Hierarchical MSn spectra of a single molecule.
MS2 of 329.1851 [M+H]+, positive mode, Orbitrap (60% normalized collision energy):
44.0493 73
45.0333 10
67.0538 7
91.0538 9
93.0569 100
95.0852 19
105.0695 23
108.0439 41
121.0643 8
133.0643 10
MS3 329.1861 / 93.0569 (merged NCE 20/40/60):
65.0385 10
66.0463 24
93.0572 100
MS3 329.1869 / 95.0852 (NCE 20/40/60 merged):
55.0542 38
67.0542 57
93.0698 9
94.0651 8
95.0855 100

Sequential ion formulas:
C19H25N2O3+, minus C13H18NO3 gives C6H7N+
C19H25N2O3+, minus C12H14N2O3 gives C7H11+
1. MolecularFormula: C19H24N2O3
2. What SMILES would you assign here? COCCc1ccc(Oc2ccc(NC(=O)CC(C)N)cc2)cc1
